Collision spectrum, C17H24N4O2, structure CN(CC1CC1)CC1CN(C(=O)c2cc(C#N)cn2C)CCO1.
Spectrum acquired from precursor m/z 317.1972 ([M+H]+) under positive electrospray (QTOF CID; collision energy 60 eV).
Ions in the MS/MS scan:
70.0654:58[C4H8N+] 78.0345:307[C5H4N+] 98.0607:25[C5H8NO+] 105.0454:415[C6H5N2+] 119.0617:53[C7H7N2+] 133.0404:999[C7H5N2O+]
